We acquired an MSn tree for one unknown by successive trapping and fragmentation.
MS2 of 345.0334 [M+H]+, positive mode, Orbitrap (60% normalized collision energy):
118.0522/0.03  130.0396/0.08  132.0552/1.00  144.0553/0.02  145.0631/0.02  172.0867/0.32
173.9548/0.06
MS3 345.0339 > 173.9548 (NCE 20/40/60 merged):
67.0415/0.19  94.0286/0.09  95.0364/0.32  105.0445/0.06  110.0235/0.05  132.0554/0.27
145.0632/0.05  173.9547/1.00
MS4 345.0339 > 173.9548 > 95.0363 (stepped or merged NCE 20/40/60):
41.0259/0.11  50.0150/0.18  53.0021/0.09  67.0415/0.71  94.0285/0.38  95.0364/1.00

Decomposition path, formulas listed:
C15H14BrN4O+ -(C10H9N3)-> C5H5BrNO+ -(Br)-> C5H5NO+
Q: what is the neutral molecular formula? C15H13BrN4O
Molecular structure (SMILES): c1(C#N)cc(N2CCC(Oc3ccncc3Br)C2)ccn1
